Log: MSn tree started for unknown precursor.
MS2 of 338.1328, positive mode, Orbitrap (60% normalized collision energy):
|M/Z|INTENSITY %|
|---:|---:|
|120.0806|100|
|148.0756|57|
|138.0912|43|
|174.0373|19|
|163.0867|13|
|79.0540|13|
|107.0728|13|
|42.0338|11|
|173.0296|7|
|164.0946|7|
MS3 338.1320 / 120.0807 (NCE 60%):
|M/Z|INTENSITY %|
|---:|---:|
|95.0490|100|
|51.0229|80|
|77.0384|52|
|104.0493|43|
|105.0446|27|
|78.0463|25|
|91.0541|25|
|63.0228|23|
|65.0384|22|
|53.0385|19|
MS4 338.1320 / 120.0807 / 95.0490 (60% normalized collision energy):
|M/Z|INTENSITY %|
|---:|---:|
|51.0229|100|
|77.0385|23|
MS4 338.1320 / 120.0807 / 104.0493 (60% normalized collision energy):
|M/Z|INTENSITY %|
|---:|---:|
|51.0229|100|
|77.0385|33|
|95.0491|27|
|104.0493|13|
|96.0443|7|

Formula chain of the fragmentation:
C19H20N3OS+, minus C11H10N2OS gives C8H10N+, minus CH4 gives C7H6N+
Question: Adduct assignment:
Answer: [M+H]+
Question: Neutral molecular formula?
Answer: C19H19N3OS
Question: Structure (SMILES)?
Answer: c1(-c2cncc(CNC(=O)c3cccc(N(C)C)c3)c2)cccs1
